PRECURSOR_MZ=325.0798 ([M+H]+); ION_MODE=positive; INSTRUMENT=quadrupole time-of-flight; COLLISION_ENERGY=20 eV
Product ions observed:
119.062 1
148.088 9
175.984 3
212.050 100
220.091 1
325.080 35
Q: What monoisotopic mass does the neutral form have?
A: 324.0715
Q: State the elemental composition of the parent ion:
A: C13H17N4O2S2+
Q: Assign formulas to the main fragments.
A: 212.050 C8H10N3O2S+; 148.088 C8H10N3+
Q: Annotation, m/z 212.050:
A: C8H10N3O2S+
Q: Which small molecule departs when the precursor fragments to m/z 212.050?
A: C5H7NS
Q: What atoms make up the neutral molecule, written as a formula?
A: C13H16N4O2S2
Q: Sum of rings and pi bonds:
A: 8
Q: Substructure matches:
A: sulfonamide; pyrrolidine; thiazole; pyrimidine
Q: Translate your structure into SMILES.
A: O=S(=O)(c1sc(C)nc1C)N1CCC(c2ncccn2)C1
